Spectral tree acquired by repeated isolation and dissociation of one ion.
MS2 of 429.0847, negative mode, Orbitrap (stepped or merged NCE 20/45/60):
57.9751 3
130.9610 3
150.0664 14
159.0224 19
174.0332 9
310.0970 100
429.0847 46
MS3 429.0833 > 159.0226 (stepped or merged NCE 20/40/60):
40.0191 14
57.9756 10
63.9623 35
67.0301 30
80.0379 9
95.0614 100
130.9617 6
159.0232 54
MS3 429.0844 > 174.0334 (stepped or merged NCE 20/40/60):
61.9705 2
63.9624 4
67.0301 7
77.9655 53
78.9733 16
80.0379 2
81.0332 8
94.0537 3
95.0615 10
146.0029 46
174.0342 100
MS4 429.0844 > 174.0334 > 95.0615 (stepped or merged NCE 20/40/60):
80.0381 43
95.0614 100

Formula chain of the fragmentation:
C15H21N6O3S3- -(C10H14N4OS2)-> C5H7N2O2S-
C15H21N6O3S3- -(C10H13N3OS2)-> C5H8N3O2S- -(HNO2S)-> C5H7N2-
1. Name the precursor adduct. [M-H]-
2. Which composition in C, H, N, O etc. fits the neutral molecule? C15H22N6O3S3
3. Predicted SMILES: CCSc1nnc(NC(=O)C2CCN(S(=O)(=O)c3cn(CC)cn3)CC2)s1
4. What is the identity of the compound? 1-[(1-ETHYL-1H-IMIDAZOL-4-YL)SULFONYL]-N-[5-(ETHYLSULFANYL)-1,3,4-THIADIAZOL-2-YL]PIPERIDINE-4-CARBOXAMIDE
